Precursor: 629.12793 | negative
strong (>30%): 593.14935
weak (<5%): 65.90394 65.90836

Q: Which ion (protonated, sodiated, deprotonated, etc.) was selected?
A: [M+Cl]-
Q: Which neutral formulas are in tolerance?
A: C27H30O15 (+0.1 ppm), C16H32ClN8O12P (+3.3 ppm), C34H31N2O2PS2 (+3.5 ppm); 454 CHNOPSFCl formulas within 5 ppm
Q: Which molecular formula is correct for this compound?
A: C27H30O15
Q: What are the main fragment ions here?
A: 593.14935 C27H29O15-
Q: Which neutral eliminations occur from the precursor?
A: ClH (hydrogen chloride) to 593.14935
Q: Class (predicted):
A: Flavonoid glycosides
Q: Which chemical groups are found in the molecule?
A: phenol, alcohol, glycoside, benzene ring
Q: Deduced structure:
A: CC1OC(OCC2OC(Oc3c(-c4ccc(O)cc4)oc4cc(O)cc(O)c4c3=O)C(O)C(O)C2O)C(O)C(O)C1O
Q: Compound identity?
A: Nicotiflorin
Q: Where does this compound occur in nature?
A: Ginkgo biloba, Camellia sinensis, Prunus avium, Morinda morindoides and 134 more
Q: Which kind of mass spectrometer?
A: Orbitrap ID-X
Q: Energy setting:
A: 15% (normalized)
